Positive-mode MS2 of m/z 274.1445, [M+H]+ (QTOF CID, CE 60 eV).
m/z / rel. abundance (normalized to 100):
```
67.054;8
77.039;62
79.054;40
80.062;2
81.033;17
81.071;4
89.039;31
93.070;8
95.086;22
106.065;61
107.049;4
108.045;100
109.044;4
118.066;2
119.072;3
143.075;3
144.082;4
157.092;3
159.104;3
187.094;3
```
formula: C16H19NO3
smiles: O=C(O)Cc1ccc(NC(=O)C2CCC=CCC2)cc1
